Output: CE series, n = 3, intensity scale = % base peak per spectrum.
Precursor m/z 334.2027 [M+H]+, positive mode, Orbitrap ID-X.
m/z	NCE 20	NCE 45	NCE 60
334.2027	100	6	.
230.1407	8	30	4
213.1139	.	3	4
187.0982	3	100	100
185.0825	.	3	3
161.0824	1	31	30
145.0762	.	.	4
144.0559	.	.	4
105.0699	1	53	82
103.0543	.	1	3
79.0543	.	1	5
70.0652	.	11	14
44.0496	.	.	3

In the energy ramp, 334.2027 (C20H24N5+) starts as the base peak and 187.0982 (C10H11N4+) ends as it.
Fragments	230.1407 C12H16N5+, 187.0982 C10H11N4+, 105.0699 C8H9+, 70.0652 C4H8N+
Formula	C20H23N5
Smiles	CC(Nc1nc(N2CCNCC2)nc2ccccc12)c1ccccc1
